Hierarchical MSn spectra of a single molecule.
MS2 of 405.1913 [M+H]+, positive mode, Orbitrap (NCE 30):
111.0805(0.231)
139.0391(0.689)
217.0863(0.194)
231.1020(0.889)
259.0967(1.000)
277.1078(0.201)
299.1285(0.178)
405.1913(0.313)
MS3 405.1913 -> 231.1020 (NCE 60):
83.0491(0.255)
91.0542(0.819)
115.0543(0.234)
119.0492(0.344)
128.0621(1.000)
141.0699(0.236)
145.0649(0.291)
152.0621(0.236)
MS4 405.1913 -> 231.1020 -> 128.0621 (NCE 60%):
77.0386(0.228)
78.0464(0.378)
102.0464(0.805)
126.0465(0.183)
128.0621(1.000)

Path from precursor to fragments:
C22H29O7+ -(C8H14O4)-> C14H15O3+ -(C4H7O3)-> C10H8+
{"formula": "C22H28O7", "np_class": "Polyketides > Linear polyketides > Linear polyenes", "name": "Asteltoxin C", "smiles": "COc1cc(=O)oc(C=CC=CC=CC2OC3OC(C)C(C)(O)C3(C)C2O)c1C"}
